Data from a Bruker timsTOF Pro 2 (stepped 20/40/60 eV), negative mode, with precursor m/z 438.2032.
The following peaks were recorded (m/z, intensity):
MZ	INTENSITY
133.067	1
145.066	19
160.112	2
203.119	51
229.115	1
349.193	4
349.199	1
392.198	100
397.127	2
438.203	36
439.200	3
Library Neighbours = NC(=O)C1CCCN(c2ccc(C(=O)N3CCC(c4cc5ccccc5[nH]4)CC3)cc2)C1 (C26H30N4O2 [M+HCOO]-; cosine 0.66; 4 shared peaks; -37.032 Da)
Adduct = [M+HCOO]-
Candidate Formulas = C23H27N3O3 (-0.6 ppm), C17H28N7O2P (+2.0 ppm), C12H30ClF2N7O3 (-4.3 ppm), C18H25F2N7O (-9.8 ppm); 63 CHNOPSFCl formulas within 10 ppm
Formula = C23H27N3O3
Precursor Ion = C24H28N3O5-
Neutral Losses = CH2O2 (formic acid from the adduct) to 392.198
Smiles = NC(=O)C1(c2ccccc2)CCN(C(=O)NCC2CCOc3ccccc32)CC1
